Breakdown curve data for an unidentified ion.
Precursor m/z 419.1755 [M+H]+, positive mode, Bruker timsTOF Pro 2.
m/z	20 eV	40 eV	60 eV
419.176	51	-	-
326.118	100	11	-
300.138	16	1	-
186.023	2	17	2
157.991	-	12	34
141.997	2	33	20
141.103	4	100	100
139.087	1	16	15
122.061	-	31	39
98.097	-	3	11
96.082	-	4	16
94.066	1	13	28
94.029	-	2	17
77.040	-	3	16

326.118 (C14H20N3O4S+) is most intense at low collision energy but is overtaken by 141.103 (C7H13N2O+) at high collision energy.
- Major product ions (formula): 326.118 C14H20N3O4S+; 300.138 C13H22N3O3S+; 186.023 C7H8NO3S+; 157.991 C5H4NO3S+; 141.997 C5H4NO2S+; 141.103 C7H13N2O+; 139.087 C7H11N2O+; 122.061 C7H8NO+
- Which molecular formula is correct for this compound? C20H26N4O4S
- Proposed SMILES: CCOc1ccncc1S(=O)(=O)N1CCCCC1CNC(=O)Nc1ccccc1
